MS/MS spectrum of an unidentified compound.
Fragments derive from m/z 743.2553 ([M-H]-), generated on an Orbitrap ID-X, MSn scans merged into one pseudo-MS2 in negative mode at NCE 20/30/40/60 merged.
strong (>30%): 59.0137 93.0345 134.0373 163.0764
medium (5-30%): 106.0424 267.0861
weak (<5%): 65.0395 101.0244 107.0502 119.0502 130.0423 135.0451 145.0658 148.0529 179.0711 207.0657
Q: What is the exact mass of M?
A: 744.2629
Q: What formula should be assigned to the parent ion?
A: C37H43O16-
Q: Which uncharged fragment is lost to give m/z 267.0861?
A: C24H28O10
Q: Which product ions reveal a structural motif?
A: 59.0137 = acetate or sugar cross-ring ion
Q: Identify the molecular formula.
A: C37H44O16
Q: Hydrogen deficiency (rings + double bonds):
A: 16
Q: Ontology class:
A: Carbohydrates and carbohydrate conjugates
Q: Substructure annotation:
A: ester; phenol; alcohol; glycoside; benzene ring
Q: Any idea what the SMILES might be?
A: CC(=O)OC(C)C(O)(Cc1ccc(O)cc1)C(=O)OC(C)C(O)(Cc1ccc(O)cc1)C(=O)OCc1ccc(OC2OC(CO)C(O)C(O)C2O)cc1
